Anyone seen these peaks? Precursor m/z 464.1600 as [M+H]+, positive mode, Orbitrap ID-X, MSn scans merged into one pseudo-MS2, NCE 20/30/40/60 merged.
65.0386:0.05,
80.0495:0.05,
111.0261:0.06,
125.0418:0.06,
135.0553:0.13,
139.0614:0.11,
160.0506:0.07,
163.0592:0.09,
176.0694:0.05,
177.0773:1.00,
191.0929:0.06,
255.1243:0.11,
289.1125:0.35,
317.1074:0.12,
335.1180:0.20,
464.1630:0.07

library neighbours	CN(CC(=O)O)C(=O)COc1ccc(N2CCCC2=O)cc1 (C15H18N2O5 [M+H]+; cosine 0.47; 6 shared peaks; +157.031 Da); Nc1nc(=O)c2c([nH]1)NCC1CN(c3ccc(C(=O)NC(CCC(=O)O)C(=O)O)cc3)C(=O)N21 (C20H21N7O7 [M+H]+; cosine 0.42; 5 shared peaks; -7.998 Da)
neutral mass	463.1526
formula	C20H25N5O6S
precursor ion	C20H26N5O6S+
smiles	Cc1cc(C(=O)NC(CCC(=O)O)C(=O)O)sc1CCC1CNc2[nH]c(N)nc(=O)c2C1
name	Pelitrexol
